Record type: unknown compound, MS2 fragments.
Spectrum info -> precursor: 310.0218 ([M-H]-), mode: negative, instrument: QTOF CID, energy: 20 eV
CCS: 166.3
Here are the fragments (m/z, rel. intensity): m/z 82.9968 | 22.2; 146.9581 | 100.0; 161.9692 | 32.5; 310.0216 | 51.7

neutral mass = 311.0286
precursor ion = C13H12NO4S2-
fragments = 161.9692 C4H4NO2S2-, 146.9581 C4H3O2S2-, 82.9968 C4H3S-
formula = C13H13NO4S2
rdbe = 8
groups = carboxylic acid; sulfonamide; benzene ring; thiophene
smiles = O=C(O)C(Cc1ccccc1)NS(=O)(=O)c1cccs1
name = 3-phenyl-2-(thiophene-2-sulfonamido)propanoic acid
